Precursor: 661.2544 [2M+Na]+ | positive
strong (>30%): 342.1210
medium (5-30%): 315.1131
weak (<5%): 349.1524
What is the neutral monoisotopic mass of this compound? 319.1321
What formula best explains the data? C19H17N3O2
Peak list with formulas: 342.1210 C19H17N3NaO2+
How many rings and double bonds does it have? 13
Instrument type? Bruker timsTOF Pro 2
Energy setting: 20/40/60 eV combined
CCS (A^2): 250.7
